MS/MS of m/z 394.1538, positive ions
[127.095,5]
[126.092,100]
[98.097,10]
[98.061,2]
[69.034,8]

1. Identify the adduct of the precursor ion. [M+H]+
2. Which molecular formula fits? C19H24ClN3O4
3. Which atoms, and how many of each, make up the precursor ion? C19H25ClN3O4+
4. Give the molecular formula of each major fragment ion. 126.092 C7H12NO+, 98.097 C6H12N+, 69.034 C4H5O+
5. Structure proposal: CCC(C(=O)Nc1ccc(C(=O)N2CCOCC2)c(Cl)c1)N1CCCC1=O
6. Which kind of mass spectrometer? Bruker timsTOF Pro 2
7. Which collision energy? 60 eV
8. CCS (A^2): 196.2
